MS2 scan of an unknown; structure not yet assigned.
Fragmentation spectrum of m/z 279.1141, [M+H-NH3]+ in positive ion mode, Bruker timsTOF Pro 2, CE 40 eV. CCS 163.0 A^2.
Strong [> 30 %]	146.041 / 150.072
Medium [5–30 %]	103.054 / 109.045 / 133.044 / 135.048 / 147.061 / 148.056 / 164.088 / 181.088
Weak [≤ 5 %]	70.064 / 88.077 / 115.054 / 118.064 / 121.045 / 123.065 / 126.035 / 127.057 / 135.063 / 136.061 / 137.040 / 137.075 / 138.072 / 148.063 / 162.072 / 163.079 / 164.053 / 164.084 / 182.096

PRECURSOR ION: C14H16FN2O3+
FRAGMENTS: 150.072 C9H9FN+; 148.056 C9H7FN+; 146.041 C9H5FN+
DIAGNOSTIC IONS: 109.045 = fluorobenzyl
FORMULA: C14H18FN3O3
RDBE: 7
GROUPS: amide; imide; tertiary amine; urea; benzene ring; morpholine; aryl fluoride
SMILES: CC(C(=O)NC(N)=O)N1CCOC(c2ccc(F)cc2)C1
